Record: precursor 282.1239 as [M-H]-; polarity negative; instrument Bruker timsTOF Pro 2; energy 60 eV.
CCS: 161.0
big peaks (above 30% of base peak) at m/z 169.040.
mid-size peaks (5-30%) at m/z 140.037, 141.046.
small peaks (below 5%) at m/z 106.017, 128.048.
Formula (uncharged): C16H17N3O2
Please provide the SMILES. CC(C)CNC(=O)Cn1cc(C#N)c2ccccc2c1=O
